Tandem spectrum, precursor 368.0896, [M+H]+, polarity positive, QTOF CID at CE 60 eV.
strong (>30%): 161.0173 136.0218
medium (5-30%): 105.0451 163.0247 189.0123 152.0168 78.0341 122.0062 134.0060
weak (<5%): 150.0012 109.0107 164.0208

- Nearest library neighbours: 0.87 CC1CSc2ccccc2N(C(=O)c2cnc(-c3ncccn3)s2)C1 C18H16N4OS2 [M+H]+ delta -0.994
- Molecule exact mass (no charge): 367.0813
- Formula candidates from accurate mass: C19H17N3OS2 (+2.8 ppm), C18H13N3O6 (+5.1 ppm), C10H17N5O8S (+6.9 ppm); 134 CHNOPSFCl formulas within 10 ppm
- What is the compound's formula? C19H17N3OS2
- Which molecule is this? 3-methyl-5-[2-(pyridin-2-yl)-1,3-thiazole-5-carbonyl]-2,3,4,5-tetrahydro-1,5-benzothiazepine
- Report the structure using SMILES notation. CC1CSc2ccccc2N(C(=O)c2cnc(-c3ccccn3)s2)C1
